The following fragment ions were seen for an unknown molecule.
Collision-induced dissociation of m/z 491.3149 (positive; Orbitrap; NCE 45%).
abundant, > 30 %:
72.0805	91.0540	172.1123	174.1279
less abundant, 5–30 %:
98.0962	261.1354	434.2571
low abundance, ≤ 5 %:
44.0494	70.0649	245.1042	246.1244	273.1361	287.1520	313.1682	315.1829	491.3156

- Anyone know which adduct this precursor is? [M+H]+
- Monoisotopic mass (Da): 490.3056
- Ion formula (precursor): C28H39N6O2+
- Formula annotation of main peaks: 434.2571 C25H32N5O2+; 174.1279 C12H16N+; 172.1123 C12H14N+; 91.0540 C7H7+; 72.0805 C4H10N+
- What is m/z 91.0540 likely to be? C7H7+
- List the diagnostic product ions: 91.0540 = benzyl/tropylium
- What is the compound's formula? C28H38N6O2
- What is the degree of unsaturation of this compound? 13
- SMILES: COc1cc2nc(N3CCCN(C)CC3)nc(NC3CCN(Cc4ccccc4)CC3)c2cc1OC
